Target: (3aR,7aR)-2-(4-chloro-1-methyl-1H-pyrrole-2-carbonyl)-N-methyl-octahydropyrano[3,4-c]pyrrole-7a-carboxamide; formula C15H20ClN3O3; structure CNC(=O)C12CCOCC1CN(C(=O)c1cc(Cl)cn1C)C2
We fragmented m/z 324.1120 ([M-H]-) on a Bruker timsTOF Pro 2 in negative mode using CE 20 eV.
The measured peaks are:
mz	324.112	267.088	249.080	237.079	213.043	157.017	154.086	114.011
Abundance	100	7	20	58	3	10	13	4
ann	C15H19ClN3O3-	-	C13H14ClN2O-	C12H14ClN2O-	C9H10ClN2O2-	C6H6ClN2O-	C8H12NO2-	C5H5ClN-
Collision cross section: 177.5
